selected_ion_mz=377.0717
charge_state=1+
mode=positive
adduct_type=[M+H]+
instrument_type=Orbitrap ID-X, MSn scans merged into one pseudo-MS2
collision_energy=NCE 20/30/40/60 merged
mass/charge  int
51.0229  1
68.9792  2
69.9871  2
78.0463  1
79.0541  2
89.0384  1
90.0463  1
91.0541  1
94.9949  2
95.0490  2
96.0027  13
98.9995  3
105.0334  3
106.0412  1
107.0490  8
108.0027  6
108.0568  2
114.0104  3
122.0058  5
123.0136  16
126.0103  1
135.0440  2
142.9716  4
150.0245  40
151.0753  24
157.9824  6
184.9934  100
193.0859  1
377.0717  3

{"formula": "C18H17ClN2O3S", "fragments": "184.9934 C7H6ClN2S+, 151.0753 C9H11O2+, 150.0245 C7H6N2S+", "diagnostic_ions": "107.0490 = hydroxybenzyl", "class": "Benzene and substituted derivatives / Methoxybenzenes", "smiles": "COc1ccc(CCC(=O)Nc2nc3ccc(Cl)cc3s2)cc1OC"}
